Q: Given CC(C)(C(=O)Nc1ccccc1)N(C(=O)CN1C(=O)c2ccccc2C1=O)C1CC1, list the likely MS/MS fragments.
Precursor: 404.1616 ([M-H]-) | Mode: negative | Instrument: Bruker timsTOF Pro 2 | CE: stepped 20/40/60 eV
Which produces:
high, >30% at m/z 92.051	160.041	181.098	217.135	311.104	404.162.
mid, 5-30% at m/z 132.046	153.068.
Collision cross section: 203.0
